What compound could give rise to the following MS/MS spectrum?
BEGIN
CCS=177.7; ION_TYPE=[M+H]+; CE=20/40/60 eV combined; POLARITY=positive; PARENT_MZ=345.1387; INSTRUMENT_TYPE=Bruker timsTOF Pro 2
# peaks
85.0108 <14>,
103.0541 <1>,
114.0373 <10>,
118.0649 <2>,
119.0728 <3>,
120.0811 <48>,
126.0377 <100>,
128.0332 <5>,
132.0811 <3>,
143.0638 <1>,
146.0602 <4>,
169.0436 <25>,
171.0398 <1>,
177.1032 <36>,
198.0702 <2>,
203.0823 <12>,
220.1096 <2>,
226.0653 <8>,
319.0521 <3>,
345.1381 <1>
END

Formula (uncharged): C17H20N4O2S. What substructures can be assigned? amide, urea, benzene ring, thiazole. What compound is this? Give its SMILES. Cc1nc(C)c(CNC(=O)NCC(=O)N2CCc3ccccc32)s1.
